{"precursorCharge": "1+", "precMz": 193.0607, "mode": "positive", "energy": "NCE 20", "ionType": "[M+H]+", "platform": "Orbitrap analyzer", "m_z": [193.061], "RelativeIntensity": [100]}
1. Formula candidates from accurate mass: C9H8N2O3 (-0.4 ppm), C7H10F2N2S (+0.8 ppm)
2. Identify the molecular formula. C9H8N2O3
3. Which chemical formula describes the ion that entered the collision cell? C9H9N2O3+
4. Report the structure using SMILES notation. C(=O)(O)c1c(OC)ccn2ccnc12
5. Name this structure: 7-METHOXYIMIDAZO[1,2-A]PYRIDINE-8-CARBOXYLIC ACID
